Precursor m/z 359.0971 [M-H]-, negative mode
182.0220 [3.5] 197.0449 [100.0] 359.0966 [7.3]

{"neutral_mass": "360.1056", "candidate_formulas": "C16H22Cl2F4 (+2.5 ppm), C17H14F2N4O3 (+2.7 ppm), C15H20O10 (-3.5 ppm), C15H11F3N8 (-4.2 ppm); 56 CHNOPSFCl formulas within 5 ppm", "formula": "C15H20O10", "precursor_ion": "C15H19O10-", "fragments": "197.0449 C9H9O5-, 182.0220 C8H6O5-", "neutral_losses": "C6H10O5 (an anhydrohexose) to 197.0449", "groups": "ester, phenol, alcohol, methoxy, glycoside, benzene ring", "smiles": "c1(O)cc(C(=O)OC2OC(CO)C(O)C(O)C2O)cc(OC)c1OC", "instrument": "Orbitrap ID-X", "collision_energy": "15% (normalized)"}
